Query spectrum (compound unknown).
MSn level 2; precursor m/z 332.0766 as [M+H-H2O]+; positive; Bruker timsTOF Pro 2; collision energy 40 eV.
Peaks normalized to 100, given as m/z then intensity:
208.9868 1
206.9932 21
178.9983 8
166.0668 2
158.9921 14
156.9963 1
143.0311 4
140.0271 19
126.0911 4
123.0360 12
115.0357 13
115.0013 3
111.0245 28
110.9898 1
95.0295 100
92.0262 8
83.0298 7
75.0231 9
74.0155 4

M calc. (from [M+H-H2O]+): 332.0766 + 17.0033 = 349.0799 Da
Accurate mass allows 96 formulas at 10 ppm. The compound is C14H17F2NO5S (+1.0 ppm, 6 rings plus double bonds).
Given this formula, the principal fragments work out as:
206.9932 C7H5F2O3S+, loss of C7H11NO
178.9983 C6H5F2O2S+, loss of C8H11NO2
143.0311 C7H5F2O+, loss of C7H11NO3S
123.0360 C3H9NO2S+, loss of C11H7F2O2
115.0357 C6H5F2+, loss of C8H11NO4S
95.0295 C6H4F+, loss of C8H12FNO4S
92.0262 C6H4O+, loss of C8H12F2NO3S
75.0231 C6H3+, loss of C8H13F2NO4S
74.0155 C6H2+, loss of C8H14F2NO4S
The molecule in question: rac-(1R,3S)-3-[2-(difluoromethoxy)benzenesulfonamido]cyclohexane-1-carboxylic acid (C14H17F2NO5S), SMILES O=C(O)C1CCCC(NS(=O)(=O)c2ccccc2OC(F)F)C1.
